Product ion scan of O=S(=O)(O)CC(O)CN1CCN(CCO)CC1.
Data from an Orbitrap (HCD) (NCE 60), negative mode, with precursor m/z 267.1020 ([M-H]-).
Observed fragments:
{"masses": [79.9570,94.9805,119.9883],
 "heights": [100,26,3],
 "ion": ["O3S-","CH3O3S-","C3H4O3S-"]}
